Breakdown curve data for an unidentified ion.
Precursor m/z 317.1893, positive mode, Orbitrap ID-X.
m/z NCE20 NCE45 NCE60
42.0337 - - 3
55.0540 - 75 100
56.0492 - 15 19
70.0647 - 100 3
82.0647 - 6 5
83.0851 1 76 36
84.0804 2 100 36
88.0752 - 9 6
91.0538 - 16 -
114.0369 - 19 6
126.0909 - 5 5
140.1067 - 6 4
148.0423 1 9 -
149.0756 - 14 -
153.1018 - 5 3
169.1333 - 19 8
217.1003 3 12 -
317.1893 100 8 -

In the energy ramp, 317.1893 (C15H29N2O3S+) starts as the base peak and 55.0540 (C4H7+) ends as it.
1. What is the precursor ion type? [M+H]+
2. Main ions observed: 217.1003 C9H17N2O2S+, 169.1333 C9H17N2O+, 114.0369 C5H8NS+, 91.0538 C7H7+, 84.0804 C5H10N+, 83.0851 C6H11+, 70.0647 C4H8N+, 56.0492 C3H6N+
3. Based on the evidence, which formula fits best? C15H28N2O3S
4. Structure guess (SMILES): C1CN(C2CCN(S(=O)(=O)C3CCCCC3)CC2)CCO1
